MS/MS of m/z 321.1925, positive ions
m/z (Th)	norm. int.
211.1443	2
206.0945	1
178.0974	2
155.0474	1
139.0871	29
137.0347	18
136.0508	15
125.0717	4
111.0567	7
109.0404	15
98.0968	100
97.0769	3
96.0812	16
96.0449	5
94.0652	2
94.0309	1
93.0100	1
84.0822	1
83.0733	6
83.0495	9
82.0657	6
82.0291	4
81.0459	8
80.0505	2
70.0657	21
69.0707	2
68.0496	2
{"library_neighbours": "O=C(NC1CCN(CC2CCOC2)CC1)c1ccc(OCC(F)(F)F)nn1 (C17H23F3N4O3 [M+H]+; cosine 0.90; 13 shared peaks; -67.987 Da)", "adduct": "[M+H]+", "formula": "C16H24N4O3", "rdbe": "7", "name": "6-methoxy-N-{1-[(oxolan-3-yl)methyl]piperidin-4-yl}pyridazine-3-carboxamide", "smiles": "C(=O)(NC1CCN(CC2CCOC2)CC1)c1ccc(OC)nn1", "instrument": "Bruker timsTOF Pro 2", "collision_energy": "60 eV", "ccs": "179.8"}
